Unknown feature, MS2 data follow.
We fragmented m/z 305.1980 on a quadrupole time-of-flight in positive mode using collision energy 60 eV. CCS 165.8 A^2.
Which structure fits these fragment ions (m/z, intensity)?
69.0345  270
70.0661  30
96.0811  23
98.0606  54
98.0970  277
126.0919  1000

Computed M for [M+H]+: 305.1980 - 1.0073 = 304.1907
Formula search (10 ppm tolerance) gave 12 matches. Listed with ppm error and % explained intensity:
C13H25FN4O3 -1.1 ppm, 100%
C16H24N4O2 +2.6 ppm, 100%
C14H29N2O3P -2.8 ppm, 100%
C15H29ClN2O2 -3.4 ppm, 100%
Fragment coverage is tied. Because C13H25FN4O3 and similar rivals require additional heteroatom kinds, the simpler C16H24N4O2 is chosen (+2.6 ppm; RDBE 7).
Assigned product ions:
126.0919 C7H12NO+, loss of C9H13N3O
98.0970 C6H12N+, loss of C10H13N3O2
98.0606 C5H8NO+, loss of C11H17N3O
69.0345 C4H5O+, loss of C12H20N4O
Fragments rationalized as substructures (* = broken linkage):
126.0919 *C(CC)N1CCCC1=O
Output: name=N-[2-(dimethylamino)pyridin-3-yl]-N-methyl-2-(2-oxopyrrolidin-1-yl)butanamide; formula=C16H24N4O2; smiles=CCC(C(=O)N(C)c1cccnc1N(C)C)N1CCCC1=O
